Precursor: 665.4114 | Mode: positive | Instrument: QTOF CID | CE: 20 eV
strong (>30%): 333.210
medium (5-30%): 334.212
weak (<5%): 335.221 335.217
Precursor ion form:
[2M+H]+
What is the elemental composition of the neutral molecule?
C18H25FN4O
